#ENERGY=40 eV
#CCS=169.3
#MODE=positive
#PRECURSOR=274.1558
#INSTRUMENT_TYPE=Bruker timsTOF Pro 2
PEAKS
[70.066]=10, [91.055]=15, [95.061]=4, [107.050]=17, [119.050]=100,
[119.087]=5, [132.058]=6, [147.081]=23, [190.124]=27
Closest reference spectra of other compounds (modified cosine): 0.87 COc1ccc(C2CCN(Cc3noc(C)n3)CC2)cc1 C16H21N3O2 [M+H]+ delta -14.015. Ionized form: [M+H]+. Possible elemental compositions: C15H19N3O2 (+2.9 ppm), C13H24NO3P (-3.1 ppm), C8H16FN9O (+8.6 ppm); 13 CHNOPSFCl formulas within 10 ppm. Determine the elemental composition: C15H19N3O2. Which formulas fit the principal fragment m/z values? 190.124 C12H16NO+; 147.081 C10H11O+; 132.058 C7H6N3+; 119.087 C9H11+; 119.050 C8H7O+; 107.050 C7H7O+; 91.055 C7H7+; 70.066 C4H8N+. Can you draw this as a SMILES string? Cc1nc(CN2CCC(c3ccc(O)cc3)CC2)no1. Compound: 4-{1-[(5-methyl-1,2,4-oxadiazol-3-yl)methyl]piperidin-4-yl}phenol.
